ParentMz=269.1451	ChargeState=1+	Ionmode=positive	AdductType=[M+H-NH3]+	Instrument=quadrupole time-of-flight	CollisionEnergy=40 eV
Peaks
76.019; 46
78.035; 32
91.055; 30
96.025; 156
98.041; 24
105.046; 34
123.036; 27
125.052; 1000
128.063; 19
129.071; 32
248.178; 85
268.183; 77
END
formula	C17H20FN3
fragments	129.071 C10H9+; 125.052 C6H6FN2+; 105.046 C6H5N2+; 96.025 C5H3FN+; 76.019 C5H2N+
smiles	C1CN(c2ncccc2F)CCC1(CN)c1ccccc1
